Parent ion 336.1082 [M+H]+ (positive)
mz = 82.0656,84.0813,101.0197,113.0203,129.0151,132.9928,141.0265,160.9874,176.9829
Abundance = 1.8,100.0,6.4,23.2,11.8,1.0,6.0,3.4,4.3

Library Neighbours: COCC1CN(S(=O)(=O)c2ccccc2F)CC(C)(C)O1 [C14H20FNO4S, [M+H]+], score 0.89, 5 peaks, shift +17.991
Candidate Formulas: C14H19F2NO4S (+1.9 ppm), C10H18FN7OS2 (+3.3 ppm), C8H22ClN5O5S (-6.2 ppm), C10H21ClF2N3O3P (+9.6 ppm); 70 CHNOPSFCl formulas within 10 ppm
Formula: C14H19F2NO4S
Fragments: 176.9829 C6H3F2O2S+, 113.0203 C6H3F2+, 84.0813 C5H10N+
Smiles: COCC1CN(S(=O)(=O)c2c(F)cccc2F)CC(C)(C)O1
Instrument: Bruker timsTOF Pro 2
Collision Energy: 60 eV
Ccs: 167.3
